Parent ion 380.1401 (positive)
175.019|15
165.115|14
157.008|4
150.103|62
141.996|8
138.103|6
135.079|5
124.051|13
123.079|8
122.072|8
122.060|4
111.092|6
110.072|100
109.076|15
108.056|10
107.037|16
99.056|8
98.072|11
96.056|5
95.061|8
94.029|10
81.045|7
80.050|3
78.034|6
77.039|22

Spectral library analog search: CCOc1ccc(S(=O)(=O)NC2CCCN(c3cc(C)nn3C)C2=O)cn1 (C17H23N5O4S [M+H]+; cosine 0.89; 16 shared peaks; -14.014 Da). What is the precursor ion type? [M+H]+. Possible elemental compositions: C16H21N5O4S (+3.7 ppm), C13H25N5O4S2 (-5.2 ppm), C18H25ClF3NS (-5.3 ppm), C11H19F2N9O2S (-5.9 ppm); 114 CHNOPSFCl formulas within 10 ppm. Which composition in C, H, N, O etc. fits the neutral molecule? C16H21N5O4S. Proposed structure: C1(NS(=O)(=O)c2ccc(OCC)nc2)CCCN(c2ccnn2C)C1=O. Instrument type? Bruker timsTOF Pro 2. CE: 60 eV. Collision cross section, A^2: 190.6.
